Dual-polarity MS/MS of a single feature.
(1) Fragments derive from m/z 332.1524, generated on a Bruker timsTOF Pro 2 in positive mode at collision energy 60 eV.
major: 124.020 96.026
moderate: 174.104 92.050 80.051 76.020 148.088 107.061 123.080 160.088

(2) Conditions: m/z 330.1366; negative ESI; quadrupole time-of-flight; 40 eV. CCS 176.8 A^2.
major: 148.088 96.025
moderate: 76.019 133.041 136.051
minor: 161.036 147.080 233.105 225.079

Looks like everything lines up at 331.1451 from 332.1524 as [M+H]+, 331.1439 from 330.1366 as [M-H]- neutral.
1. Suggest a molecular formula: C16H18FN5O2
2. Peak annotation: from the [M-H]- precursor, 148.088 C8H10N3-; 136.051 C6H6N3O-; 133.041 C7H5N2O-; 96.025 C5H3FN-; 76.019 C5H2N-
3. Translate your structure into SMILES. c1cncc(F)c1C(=O)NCC1CCC(c2nc(C3CC3)n[nH]2)O1
